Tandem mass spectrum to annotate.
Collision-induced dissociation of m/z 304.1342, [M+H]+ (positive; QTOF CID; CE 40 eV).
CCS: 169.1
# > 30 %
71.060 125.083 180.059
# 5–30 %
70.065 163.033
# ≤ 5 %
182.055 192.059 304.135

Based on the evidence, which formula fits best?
C13H17N7S
Structure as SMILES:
CCc1nc(NCc2nnc(N(C)C)[nH]2)c2ccsc2n1
